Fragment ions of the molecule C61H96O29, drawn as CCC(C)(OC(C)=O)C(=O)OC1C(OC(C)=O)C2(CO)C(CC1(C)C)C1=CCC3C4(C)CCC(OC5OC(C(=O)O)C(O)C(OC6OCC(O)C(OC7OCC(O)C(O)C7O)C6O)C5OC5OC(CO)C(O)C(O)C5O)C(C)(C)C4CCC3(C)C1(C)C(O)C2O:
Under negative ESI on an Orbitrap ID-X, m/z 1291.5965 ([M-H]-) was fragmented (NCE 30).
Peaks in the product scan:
ABUNDANT (> 30 %) | 89.0240 [C3H5O3-], 99.0449 [C5H7O2-], 117.0552 [C5H9O3-], 159.0660 [C7H11O4-]
